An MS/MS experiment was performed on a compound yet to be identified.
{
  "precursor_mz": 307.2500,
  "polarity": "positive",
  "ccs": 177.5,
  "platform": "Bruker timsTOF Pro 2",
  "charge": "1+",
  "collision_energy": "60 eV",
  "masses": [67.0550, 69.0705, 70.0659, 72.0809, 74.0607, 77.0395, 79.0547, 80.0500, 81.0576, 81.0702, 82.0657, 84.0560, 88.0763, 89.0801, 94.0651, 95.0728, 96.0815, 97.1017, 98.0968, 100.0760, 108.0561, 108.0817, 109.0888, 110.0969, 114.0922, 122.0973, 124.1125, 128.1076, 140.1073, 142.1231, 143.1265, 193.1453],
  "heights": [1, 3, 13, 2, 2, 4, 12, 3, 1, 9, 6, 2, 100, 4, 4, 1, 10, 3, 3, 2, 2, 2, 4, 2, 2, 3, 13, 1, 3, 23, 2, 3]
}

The [M+H]+ assignment implies a neutral mass of 307.2500 - 1.0073 = 306.2427 Da.
The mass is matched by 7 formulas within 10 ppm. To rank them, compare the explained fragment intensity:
C17H30N4O +2.5 ppm, 98%
C10H27FN10 +7.5 ppm, 84%
C14H31FN4O2 -1.2 ppm, 66%
C15H35N2O2P -2.9 ppm, 66%
C14H34N4OS -8.5 ppm, 63%
Alternative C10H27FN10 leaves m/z 74.0607 unexplained; C17H30N4O annotates it as C3H8NO+.
Preferred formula C17H30N4O -- +2.5 ppm, RDBE 5, strongest fragment support.
Can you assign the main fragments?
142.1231 C8H16NO+, loss of C9H15N3
124.1125 C8H14N+, loss of C9H17N3O
96.0815 C6H10N+, loss of C11H21N3O
88.0763 C4H10NO+, loss of C13H21N3
81.0702 C6H9+, loss of C11H22N4O
79.0547 C6H7+, loss of C11H24N4O
70.0659 C4H8N+, loss of C13H23N3O
The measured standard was 1-{2-[(2-methylcyclohexyl)oxy]ethyl}-3-[(1H-1,2,4-triazol-1-yl)methyl]piperidine (C17H30N4O), SMILES CC1CCCCC1OCCN1CCCC(Cn2cncn2)C1.
